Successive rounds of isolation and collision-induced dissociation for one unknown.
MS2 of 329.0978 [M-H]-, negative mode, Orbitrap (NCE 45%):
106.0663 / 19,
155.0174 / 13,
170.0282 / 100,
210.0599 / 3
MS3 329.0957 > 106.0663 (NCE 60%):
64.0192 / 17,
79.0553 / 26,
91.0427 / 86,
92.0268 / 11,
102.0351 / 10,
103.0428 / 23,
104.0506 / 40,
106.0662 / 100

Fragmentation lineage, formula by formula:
C17H17N2O3S- -(C10H9NO3S)-> C7H8N-
Formula	C17H18N2O3S
Smiles	Cc1ccc(S(=O)(=O)NC2CC(=O)N(c3ccccc3)C2)cc1
